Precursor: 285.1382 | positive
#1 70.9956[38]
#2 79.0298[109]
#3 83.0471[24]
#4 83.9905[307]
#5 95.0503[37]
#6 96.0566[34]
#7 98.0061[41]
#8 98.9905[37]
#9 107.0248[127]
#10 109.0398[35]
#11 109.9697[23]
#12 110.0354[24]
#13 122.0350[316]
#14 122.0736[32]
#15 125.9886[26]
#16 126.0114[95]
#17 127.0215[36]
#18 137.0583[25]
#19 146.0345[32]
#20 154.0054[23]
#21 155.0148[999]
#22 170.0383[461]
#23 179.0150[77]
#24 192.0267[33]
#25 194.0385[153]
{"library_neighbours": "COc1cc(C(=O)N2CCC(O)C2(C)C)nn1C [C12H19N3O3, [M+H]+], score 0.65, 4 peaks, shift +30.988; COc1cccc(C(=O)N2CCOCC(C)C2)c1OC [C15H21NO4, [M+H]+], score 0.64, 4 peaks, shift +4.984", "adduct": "[M+H]+", "candidate_formulas": "C12H20N4O2S (+0.8 ppm), C11H22ClFN2O3 (+2.2 ppm), C7H21ClN8S (+3.8 ppm); 25 CHNOPSFCl formulas within 10 ppm", "formula": "C12H20N4O2S", "smiles": "C(N)(=O)c1c(SC)nn(C)c1NC(=O)CC(C)(C)C", "instrument": "Bruker timsTOF Pro 2", "collision_energy": "60 eV", "ccs": "237.5"}
